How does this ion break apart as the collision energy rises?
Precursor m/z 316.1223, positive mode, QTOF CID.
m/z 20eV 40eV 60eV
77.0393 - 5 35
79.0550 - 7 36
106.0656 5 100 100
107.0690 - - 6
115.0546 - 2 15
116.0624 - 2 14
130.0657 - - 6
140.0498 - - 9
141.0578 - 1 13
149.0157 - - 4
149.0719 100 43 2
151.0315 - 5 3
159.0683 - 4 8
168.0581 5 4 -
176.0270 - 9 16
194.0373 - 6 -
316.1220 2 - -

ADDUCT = [M+H]+
FRAGMENTS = 176.0270 C10H7ClN+; 141.0578 C10H7N+; 116.0624 C9H8+; 115.0546 C9H7+; 106.0656 C7H8N+; 77.0393 C6H5+
FORMULA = C17H18ClN3O
SMILES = Cc1cccc(CNC(=O)N2CCc3cc(Cl)ccc3C2)n1
